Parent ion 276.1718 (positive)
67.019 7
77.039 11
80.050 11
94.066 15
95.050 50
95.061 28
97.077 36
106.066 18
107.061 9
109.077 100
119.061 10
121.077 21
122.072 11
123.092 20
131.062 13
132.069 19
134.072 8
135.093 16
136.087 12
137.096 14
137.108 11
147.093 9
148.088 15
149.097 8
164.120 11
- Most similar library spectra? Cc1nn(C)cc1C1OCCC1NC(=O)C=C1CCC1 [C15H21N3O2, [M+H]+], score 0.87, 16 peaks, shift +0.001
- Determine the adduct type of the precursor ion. [M+H]+
- Monoisotopic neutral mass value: 275.1634
- What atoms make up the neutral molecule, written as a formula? C15H21N3O2
- Proposed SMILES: Cc1c(C2OCCC2NC(=O)C=C2CCC2)cnn1C
- Instrument: Bruker timsTOF Pro 2
- Collision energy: 60 eV
